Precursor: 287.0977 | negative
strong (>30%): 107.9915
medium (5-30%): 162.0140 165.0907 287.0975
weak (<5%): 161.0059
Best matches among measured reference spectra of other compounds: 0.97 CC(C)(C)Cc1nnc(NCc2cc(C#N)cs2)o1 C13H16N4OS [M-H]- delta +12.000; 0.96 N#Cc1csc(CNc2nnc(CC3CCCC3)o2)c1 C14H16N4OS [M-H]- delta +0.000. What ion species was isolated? [M-H]-. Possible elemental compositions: C14H16N4OS (+1.7 ppm), C9H20O10 (-2.3 ppm), C9H16F4N4S (+6.2 ppm); 38 CHNOPSFCl formulas within 10 ppm. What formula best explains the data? C14H16N4OS. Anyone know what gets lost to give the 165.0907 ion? C6H4NS. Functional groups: nitrile; thiophene. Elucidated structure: N#Cc1csc(CNc2nnc(C3CCCCC3)o2)c1. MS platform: Bruker timsTOF Pro 2. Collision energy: stepped 20/40/60 eV. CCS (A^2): 176.2.
